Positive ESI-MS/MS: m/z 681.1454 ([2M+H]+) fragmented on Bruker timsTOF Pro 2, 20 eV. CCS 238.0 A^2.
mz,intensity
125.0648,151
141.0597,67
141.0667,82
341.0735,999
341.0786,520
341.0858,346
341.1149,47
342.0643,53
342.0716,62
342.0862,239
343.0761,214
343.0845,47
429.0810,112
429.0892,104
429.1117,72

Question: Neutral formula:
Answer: C15H14F2N2O3S
Question: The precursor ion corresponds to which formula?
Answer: C30H29F4N4O6S2+
Question: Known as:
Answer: N-{2-fluoro-5-[(5-fluoro-2-methylphenyl)sulfamoyl]phenyl}acetamide
Question: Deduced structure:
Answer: c1(C)ccc(F)cc1NS(=O)(=O)c1ccc(F)c(NC(C)=O)c1
